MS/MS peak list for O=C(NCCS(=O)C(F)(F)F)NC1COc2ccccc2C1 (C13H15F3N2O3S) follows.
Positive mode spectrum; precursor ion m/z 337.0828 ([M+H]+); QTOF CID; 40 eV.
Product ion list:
219.113  14 C12H15N2O2+
162.020  36 C3H7F3NOS+
150.092  6
133.065  100 C9H9O+
132.057  5 C9H8O+
107.050  6
105.070  75 C8H9+
93.025  10
Ion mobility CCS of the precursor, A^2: 239.7
